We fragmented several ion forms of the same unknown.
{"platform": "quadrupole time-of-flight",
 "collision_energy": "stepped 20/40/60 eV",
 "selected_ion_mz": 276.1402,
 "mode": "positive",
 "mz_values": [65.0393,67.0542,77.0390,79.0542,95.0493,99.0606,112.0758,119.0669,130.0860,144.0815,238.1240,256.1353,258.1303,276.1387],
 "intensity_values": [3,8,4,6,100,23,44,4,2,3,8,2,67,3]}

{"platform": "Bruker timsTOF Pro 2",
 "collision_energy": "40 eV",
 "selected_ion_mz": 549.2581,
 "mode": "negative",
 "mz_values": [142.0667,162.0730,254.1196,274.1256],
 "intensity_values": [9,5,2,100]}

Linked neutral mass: 275.1329 from 276.1402 as [M+H]+, 275.1327 from 549.2581 as [2M-H]-
MolecularFormula:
C13H19F2NO3
Which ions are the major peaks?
from the [2M-H]- precursor, 274.1256 C13H18F2NO3-
Structure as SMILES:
O=C(NC1CCCC1C(=O)O)C1CCC(F)(F)CC1
